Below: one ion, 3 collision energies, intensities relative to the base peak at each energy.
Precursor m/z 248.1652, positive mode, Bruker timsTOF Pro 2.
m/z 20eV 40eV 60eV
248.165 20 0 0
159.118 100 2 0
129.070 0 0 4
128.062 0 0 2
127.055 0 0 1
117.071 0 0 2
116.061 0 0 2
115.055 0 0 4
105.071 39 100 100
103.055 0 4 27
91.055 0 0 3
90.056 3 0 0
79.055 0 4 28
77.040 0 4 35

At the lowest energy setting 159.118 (C12H15+) is the base peak; at the highest, 105.071 (C8H9+) is.
Adduct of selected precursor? [M+H]+. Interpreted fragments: 159.118 C12H15+; 105.071 C8H9+; 103.055 C8H7+; 79.055 C6H7+; 77.040 C6H5+. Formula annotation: C15H21NO2. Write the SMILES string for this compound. Cc1ccc(C2CCCC2N(C)CC(=O)O)cc1. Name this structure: 2-{methyl[2-(4-methylphenyl)cyclopentyl]amino}acetic acid.
